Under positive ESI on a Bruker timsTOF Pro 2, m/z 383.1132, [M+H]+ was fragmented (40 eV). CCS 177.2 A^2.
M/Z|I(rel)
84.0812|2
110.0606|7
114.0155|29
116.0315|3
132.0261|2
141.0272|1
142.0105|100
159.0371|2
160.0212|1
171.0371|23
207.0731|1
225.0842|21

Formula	C17H14F4N4O2
Smiles	c1nc(C(=O)NC2CCCN(C(=O)c3ncc(F)cc3F)C2)c(F)cc1F
